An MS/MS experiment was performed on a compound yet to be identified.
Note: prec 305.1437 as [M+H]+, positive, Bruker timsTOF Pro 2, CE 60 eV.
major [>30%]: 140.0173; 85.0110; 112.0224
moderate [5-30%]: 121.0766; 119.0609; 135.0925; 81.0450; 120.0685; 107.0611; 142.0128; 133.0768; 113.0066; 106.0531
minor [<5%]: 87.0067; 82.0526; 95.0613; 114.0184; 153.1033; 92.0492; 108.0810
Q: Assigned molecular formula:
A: C15H20N4OS
Q: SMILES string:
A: CCc1ncsc1C(=O)N(C)CC1CCc2nccn2C1
